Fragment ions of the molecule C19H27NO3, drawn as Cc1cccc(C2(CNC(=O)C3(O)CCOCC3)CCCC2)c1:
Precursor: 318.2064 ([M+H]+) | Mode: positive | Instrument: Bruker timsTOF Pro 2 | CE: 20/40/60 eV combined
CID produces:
strong (>30%): 98.0603 [C5H8NO+] 105.0702 [C8H9+] 270.1861 [C18H24NO+] 318.2070 [C19H28NO3+]
medium (5-30%): 77.0388 [C6H5+] 79.0546 [C6H7+] 81.0701 [C6H9+] 103.0545 [C8H7+] 173.1329 [C13H17+] 202.1593 [C14H20N+] 300.1966 [C19H26NO2+]
weak (<5%): 146.0817 [C6H12NO3+]
